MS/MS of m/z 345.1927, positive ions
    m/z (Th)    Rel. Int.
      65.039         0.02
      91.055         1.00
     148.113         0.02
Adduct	[M+H]+
Candidate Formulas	C12H30Cl2N6O (-1.1 ppm), C18H24N4O3 (+1.7 ppm), C17H29ClN2O3 (-3.6 ppm), C11H29N4O6P (+8.6 ppm); 43 CHNOPSFCl formulas within 10 ppm
Formula	C18H24N4O3
Fragments	91.055 C7H7+
Groups	amide; tertiary amine; benzene ring; morpholine
Smiles	Cc1nnc(C2CN(C(=O)C(C)N(C)Cc3ccccc3)CCO2)o1
Name	2-[benzyl(methyl)amino]-1-[2-(5-methyl-1,3,4-oxadiazol-2-yl)morpholin-4-yl]propan-1-one
Instrument	Bruker timsTOF Pro 2
Collision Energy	60 eV
Ccs	175.3
